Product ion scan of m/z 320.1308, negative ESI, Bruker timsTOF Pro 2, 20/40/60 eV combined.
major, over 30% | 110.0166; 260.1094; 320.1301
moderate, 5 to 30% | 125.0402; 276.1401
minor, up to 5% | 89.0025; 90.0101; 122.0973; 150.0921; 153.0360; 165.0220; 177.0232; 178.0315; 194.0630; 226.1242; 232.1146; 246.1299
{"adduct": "[M-H]-", "formula": "C17H20FNO4", "smiles": "COc1cc(C(=O)N2C(C(=O)O)CC3CCCCC32)ccc1F"}
